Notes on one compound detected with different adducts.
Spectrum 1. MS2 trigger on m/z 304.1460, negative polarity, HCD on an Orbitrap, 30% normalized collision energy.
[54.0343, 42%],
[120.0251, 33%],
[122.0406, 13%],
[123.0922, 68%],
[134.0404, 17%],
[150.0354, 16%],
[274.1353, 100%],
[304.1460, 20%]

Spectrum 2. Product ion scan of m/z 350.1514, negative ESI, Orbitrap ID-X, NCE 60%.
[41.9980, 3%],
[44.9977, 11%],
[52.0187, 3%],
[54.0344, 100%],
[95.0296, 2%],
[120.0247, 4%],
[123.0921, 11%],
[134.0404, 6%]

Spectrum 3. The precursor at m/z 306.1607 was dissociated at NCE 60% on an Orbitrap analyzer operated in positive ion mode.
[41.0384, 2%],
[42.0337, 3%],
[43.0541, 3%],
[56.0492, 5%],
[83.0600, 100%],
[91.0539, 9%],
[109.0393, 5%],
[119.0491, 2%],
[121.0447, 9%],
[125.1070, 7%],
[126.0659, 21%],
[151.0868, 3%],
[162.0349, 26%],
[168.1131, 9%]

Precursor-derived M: 305.1533 from 304.1460 as [M-H]-; 305.1532 from 350.1514 as [M+HCOO]-; 305.1534 from 306.1607 as [M+H]+.
Empirical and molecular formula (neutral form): C16H20FN3O2
Give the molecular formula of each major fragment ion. from the [M+HCOO]- precursor, 134.0404 C8H5FN-, 123.0921 C7H11N2-, 120.0247 C7H3FN-, 54.0344 C3H4N-, 52.0187 C3H2N-
What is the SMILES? CC(C)c1cc(C(=O)NC(CO)c2ccc(F)cc2)n(C)n1
